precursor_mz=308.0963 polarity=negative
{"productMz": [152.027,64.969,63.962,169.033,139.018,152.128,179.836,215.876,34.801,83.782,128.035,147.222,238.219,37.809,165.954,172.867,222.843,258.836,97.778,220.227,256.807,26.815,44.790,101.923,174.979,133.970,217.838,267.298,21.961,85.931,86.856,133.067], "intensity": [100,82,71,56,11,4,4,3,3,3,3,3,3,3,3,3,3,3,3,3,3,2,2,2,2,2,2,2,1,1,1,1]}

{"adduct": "[M-H]-", "candidate_formulas": "C9H18F3NO7 (+0.1 ppm), C15H19NO4S (+0.3 ppm), C15H17ClFN3O (-2.7 ppm), C12H20FNO5S (-3.4 ppm); 41 CHNOPSFCl formulas within 10 ppm", "formula": "C15H19NO4S", "fragments": "169.033 C8H9O2S-; 64.969 HO2S-; 63.962 O2S-", "smiles": "Cc1ccc(S(=O)(=O)N2CCCC3CC32C(=O)O)c(C)c1", "instrument": "Bruker timsTOF Pro 2", "collision_energy": "40 eV", "ccs": "187.0"}
